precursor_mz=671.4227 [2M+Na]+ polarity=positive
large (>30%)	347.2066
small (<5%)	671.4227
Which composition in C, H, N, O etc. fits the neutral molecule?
C16H28N4O3
Instrument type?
Bruker timsTOF Pro 2
Energy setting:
20 eV
CCS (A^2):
275.0
